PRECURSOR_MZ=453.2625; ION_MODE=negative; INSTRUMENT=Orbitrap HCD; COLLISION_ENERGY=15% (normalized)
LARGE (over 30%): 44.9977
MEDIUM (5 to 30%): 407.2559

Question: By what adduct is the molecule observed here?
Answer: [M+HCOO]-
Question: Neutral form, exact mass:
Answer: 408.2638
Question: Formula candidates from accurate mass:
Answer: C15H34ClFN10 (+0.6 ppm), C23H32N6O (+1.3 ppm), C28H34F2 (+3.5 ppm); 23 CHNOPSFCl formulas within 5 ppm
Question: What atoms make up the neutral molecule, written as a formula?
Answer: C23H32N6O
Question: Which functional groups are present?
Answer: amide; tertiary amine; benzene ring; piperidine; piperazine; pyrimidine
Question: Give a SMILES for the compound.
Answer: CC(NC(=O)C1CCN(c2cncnc2N2CCN(C)CC2)CC1)c1ccccc1
